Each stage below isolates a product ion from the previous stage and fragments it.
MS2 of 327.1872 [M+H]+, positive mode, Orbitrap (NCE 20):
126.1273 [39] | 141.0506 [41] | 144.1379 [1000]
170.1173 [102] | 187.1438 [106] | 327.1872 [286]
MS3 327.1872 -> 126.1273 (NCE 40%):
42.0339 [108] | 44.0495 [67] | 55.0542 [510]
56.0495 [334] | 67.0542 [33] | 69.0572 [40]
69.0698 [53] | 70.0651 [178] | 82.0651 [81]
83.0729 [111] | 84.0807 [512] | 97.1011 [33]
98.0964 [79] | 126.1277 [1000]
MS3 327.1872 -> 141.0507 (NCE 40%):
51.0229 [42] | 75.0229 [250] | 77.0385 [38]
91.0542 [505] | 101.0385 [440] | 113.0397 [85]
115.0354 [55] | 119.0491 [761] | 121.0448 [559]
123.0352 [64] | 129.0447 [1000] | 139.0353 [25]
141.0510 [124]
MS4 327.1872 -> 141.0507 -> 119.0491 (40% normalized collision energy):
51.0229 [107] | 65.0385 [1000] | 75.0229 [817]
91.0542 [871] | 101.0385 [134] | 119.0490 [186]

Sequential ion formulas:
C17H25F2N2O2+ -(C9H9F2NO2)-> C8H16N+
C17H25F2N2O2+ -(C9H18N2O2)-> C8H7F2+
formula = C17H24F2N2O2
smiles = CCC1(CO)CCN(C(=O)NC(C)c2ccc(F)cc2F)CC1
